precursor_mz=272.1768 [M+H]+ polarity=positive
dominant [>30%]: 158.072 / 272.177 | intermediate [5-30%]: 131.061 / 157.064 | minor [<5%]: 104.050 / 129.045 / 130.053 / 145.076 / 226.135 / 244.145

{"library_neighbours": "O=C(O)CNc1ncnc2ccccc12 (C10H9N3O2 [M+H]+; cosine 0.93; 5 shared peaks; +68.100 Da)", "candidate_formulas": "C14H26NO2P (-2.2 ppm), C15H26ClNO (-2.8 ppm), C16H21N3O (+3.9 ppm), C11H21F4N3 (+8.7 ppm); 9 CHNOPSFCl formulas within 10 ppm", "formula": "C16H21N3O", "precursor_ion": "C16H22N3O+", "groups": "benzene ring; piperidine; pyrimidine", "smiles": "CCOC1(C)CCN(c2ncnc3ccccc23)CC1", "instrument": "Bruker timsTOF Pro 2", "collision_energy": "stepped 20/40/60 eV", "ccs": "164.7"}
